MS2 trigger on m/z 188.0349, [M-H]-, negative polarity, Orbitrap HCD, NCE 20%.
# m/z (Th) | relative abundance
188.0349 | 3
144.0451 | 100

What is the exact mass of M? 189.0426. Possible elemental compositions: C8H9F2NS (-1.1 ppm), C10H7NO3 (-2.2 ppm), C5H8ClN5O (+2.3 ppm), C5H7F4NO2 (+4.7 ppm). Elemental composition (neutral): C10H7NO3. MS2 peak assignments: 144.0451 C9H6NO-. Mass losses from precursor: CO2 (carbon dioxide) to 144.0451. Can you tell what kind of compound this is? Isoquinolines and derivatives. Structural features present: carboxylic acid, benzene ring, pyridine. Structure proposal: O=C(O)c1cc2ccccc2c(=O)[nH]1.
